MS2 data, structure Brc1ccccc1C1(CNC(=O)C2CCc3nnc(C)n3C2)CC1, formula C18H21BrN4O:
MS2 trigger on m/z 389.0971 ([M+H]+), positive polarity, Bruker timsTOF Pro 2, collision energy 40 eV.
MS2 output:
ABUNDANT (>30%) at m/z 129.071 130.078 136.088 389.097.
LESS ABUNDANT (5-30%) at m/z 110.072 138.102 152.082 164.083 168.965 180.965 181.109 208.996 226.023.
LOW ABUNDANCE (<5%) at m/z 158.099 238.022.
